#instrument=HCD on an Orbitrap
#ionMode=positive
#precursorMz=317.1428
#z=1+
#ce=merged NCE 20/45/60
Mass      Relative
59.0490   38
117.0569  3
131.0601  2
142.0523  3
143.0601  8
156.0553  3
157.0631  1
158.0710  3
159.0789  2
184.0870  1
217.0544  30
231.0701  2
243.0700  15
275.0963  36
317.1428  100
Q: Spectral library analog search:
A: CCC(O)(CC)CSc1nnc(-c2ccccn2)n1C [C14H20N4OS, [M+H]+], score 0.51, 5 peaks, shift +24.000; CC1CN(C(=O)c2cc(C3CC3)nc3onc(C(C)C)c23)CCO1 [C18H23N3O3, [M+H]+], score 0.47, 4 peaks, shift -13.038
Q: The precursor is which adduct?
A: [M+H]+
Q: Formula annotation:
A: C16H20N4OS
Q: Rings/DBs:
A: 9
Q: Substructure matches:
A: methoxy, thioether, benzene ring, indole
Q: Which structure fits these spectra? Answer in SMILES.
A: COCCn1c(SC(C)C)nnc1-c1c[nH]c2ccccc12
